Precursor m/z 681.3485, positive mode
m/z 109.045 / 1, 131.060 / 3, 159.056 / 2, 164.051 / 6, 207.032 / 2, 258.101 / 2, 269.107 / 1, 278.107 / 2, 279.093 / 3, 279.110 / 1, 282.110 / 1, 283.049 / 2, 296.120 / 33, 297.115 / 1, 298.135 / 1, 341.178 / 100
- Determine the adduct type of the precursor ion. [2M+H]+
- Best-fit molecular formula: C19H21FN4O
- Identify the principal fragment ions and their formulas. 341.178 C19H22FN4O+; 131.060 C8H7N2+
- Rings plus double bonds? 11
- Candidate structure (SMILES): c1cccc2[nH]nc(CC(=O)NCc3ccc(CN(C)C)c(F)c3)c12
- Instrument: Bruker timsTOF Pro 2
- Which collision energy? 20/40/60 eV combined
- Collision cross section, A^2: 238.7
